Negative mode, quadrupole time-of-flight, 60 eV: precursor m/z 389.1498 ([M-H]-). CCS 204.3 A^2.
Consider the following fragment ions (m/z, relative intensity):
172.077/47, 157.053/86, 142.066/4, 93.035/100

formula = C23H22N2O4
precursor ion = C23H21N2O4-
fragments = 172.077 C11H10NO-, 157.053 C10H7NO-, 93.035 C6H5O-
rdbe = 14
groups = amide, lactam, benzene ring, furan
smiles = CC(NC(=O)c1occc1COc1ccccc1)c1ccc2c(c1)CC(=O)N2C
name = N-[1-(1-methyl-2-oxo-2,3-dihydro-1H-indol-5-yl)ethyl]-3-(phenoxymethyl)furan-2-carboxamide
